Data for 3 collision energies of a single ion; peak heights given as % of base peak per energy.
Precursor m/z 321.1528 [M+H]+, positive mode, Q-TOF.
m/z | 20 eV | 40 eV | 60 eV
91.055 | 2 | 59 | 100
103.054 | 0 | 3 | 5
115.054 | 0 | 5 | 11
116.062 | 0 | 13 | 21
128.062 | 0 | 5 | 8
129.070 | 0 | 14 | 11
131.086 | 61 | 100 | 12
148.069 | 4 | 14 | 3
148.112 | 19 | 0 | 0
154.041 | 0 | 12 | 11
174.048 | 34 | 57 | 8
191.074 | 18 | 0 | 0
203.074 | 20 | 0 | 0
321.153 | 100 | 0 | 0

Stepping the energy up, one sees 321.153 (C16H19F2N4O+) lose its lead to 91.055 (C7H7+).
1. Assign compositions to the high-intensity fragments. 203.074 C7H9F2N4O+; 191.074 C6H9F2N4O+; 174.048 C6H6F2N3O+; 154.041 C6H5FN3O+; 148.112 C10H14N+; 148.069 C5H8F2N3+; 131.086 C10H11+; 129.070 C10H9+
2. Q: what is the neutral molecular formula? C16H18F2N4O
3. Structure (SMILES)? O=C(NCC1CC1c1ccccc1)Nc1ccn(CC(F)F)n1
4. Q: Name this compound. 1-[1-(2,2-difluoroethyl)-1H-pyrazol-3-yl]-3-[(2-phenylcyclopropyl)methyl]urea
